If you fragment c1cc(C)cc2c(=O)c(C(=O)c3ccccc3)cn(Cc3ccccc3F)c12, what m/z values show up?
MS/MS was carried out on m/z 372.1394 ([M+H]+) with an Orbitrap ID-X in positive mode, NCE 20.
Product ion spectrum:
m/z: 105.0328; relInt: 2; label: C7H5O+
m/z: 109.0442; relInt: 8; label: C7H6F+
m/z: 372.1389; relInt: 100; label: C24H19FNO2+
